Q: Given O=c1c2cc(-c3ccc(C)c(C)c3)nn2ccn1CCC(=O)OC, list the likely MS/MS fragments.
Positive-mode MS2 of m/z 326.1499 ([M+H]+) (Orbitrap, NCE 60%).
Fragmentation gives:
S > 30 %: 240.1134 [C14H14N3O+] 55.0176 [C3H3O+] 87.0437 [C4H7O2+] 109.0393 81.0444
M 5–30 %: 213.1024 197.1074 252.1134 [C15H14N3O+] 198.0788 132.0806 238.0978 [C14H12N3O+] 225.0896 225.1020 223.1233 45.0333 [C2H5O+] 209.1072
W ≤ 5 %: 222.1028 [C14H12N3+] 239.1058 95.0601 224.1184 [C14H14N3+]
